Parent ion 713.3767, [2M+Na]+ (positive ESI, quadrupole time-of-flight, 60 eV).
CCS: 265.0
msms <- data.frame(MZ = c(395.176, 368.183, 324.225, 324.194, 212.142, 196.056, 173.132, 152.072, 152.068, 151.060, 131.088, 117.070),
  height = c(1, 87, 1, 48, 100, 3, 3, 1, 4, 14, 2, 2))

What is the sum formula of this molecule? C20H27NO4. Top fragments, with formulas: 368.183 C20H27NNaO4+; 324.194 C19H27NNaO2+; 212.142 C13H19NNa+. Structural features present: carboxylic acid; amide; benzene ring. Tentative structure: CC1(C)CCc2ccccc2C(NC(=O)C2(C(=O)O)CCOCC2)C1.
